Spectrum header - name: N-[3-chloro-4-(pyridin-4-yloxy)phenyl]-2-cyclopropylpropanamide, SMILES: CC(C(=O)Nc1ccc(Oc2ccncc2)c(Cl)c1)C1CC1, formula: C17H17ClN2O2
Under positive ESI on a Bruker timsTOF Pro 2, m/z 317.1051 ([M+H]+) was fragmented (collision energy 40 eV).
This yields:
79.042|33.6 [C5H5N+]  96.045|2.2 [C5H6NO+]  219.033|2.2 [C11H8ClN2O+]  220.040|58.4 [C14H6NO2+]  247.027|100.0 [C12H8ClN2O2+]  275.059|27.1 [C14H12ClN2O2+]  301.075|5.1 [C16H14ClN2O2+]  317.106|36.8 [C17H18ClN2O2+]
CCS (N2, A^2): 185.6
